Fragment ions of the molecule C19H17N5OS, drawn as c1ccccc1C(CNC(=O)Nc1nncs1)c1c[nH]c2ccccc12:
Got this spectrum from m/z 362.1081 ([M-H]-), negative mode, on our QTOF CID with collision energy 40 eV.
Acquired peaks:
peak 99.9980 0.261 (C2H2N3S-)
peak 205.0900 1.000 (C15H11N-)
peak 235.1245 0.598 (C16H15N2-)
